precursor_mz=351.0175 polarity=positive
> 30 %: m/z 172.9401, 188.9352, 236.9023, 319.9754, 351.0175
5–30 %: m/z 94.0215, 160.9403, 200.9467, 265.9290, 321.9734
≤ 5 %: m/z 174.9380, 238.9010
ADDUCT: [M+H]+
FORMULA: C12H16BrFN2O2S
FRAGMENTS: 319.9754 C11H12BrFNO2S+; 265.9290 C7H6BrFNO2S+; 236.9023 C6H3BrFO2S+; 172.9401 C6H3BrF+; 94.0215 C6H3F+
NEUTRAL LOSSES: CH5N (methylamine) to 319.9754
NAME: 1-(2-bromo-4-fluorobenzenesulfonyl)-N-methylpiperidin-3-amine
SMILES: CNC1CCCN(S(=O)(=O)c2ccc(F)cc2Br)C1
INSTRUMENT: Bruker timsTOF Pro 2
COLLISION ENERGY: 20/40/60 eV combined
CCS: 164.4
